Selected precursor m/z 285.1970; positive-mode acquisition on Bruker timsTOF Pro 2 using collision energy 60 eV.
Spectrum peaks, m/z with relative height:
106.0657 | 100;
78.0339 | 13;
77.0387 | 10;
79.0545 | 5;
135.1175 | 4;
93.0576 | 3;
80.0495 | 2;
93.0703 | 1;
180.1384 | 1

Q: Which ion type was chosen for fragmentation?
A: [M+H]+
Q: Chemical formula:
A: C18H24N2O
Q: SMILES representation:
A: O=C(NCCc1cccnc1)C12CC3CC(CC(C3)C1)C2
